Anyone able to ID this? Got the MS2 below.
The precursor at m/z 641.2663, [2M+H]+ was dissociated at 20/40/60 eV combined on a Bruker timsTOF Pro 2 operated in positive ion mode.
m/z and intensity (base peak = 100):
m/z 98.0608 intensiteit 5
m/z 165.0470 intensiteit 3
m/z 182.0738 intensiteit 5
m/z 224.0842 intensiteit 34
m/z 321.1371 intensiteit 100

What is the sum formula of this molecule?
C17H21ClN2O2
Assigned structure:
O=C1CCCC(CC(=O)N2CC(Cc3ccccc3Cl)C2)N1
